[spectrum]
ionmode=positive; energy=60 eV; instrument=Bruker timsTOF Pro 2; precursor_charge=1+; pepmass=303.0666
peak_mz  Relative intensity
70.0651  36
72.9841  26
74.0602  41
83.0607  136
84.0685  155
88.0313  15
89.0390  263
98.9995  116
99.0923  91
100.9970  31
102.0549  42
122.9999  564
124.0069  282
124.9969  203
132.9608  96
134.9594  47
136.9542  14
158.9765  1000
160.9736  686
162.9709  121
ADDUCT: [M+H]+
FORMULA: C13H16Cl2N2O2
SMILES: C1CN(Cc2cccc(Cl)c2Cl)CCN1CC(=O)O
